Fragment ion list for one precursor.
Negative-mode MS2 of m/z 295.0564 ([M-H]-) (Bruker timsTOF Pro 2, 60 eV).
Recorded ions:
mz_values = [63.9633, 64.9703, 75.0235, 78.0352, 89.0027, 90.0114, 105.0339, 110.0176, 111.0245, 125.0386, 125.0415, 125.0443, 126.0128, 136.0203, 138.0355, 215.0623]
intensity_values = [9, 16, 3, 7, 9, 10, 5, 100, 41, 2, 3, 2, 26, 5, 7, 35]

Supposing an [M-H]- ion, M works out to 295.0564 + 1.0073 = 296.0637 Da.
formula_candidates=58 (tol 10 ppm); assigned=C13H13FN2O3S; error=+2.0 ppm; rdbe=8
Peak-by-peak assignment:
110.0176 C6H3FO-, loss of C7H9N2O2S
90.0114 C6H2O-, loss of C7H10FN2O2S
89.0027 C6HO-, loss of C7H11FN2O2S
64.9703 HO2S-, loss of C13H11FN2O
63.9633 O2S-, loss of C13H12FN2O
Parts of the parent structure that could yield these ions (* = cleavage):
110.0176 *Oc1cc(*)ccc1F
Confirmed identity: 4-fluoro-3-methoxy-N-[(pyridin-4-yl)methyl]benzene-1-sulfonamide, C13H13FN2O3S, O=S(=O)(NCc1ccncc1)c1ccc(F)c(OC)c1
